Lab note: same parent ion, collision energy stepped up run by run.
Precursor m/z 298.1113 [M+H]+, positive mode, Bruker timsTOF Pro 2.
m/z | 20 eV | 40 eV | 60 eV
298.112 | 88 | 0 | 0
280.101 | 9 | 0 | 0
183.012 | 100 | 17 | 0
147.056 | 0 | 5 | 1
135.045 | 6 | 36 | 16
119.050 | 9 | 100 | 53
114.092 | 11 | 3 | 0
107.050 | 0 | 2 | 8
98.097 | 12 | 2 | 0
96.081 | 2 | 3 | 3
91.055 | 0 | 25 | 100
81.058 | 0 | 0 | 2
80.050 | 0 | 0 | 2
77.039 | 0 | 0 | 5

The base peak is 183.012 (C8H7O3S+) when the collision energy is low and 91.055 (C7H7+) when it is high.
Neutral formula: C14H19NO4S. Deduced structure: CC1CN(S(=O)(=O)c2ccc3c(c2)CCO3)CC1CO.
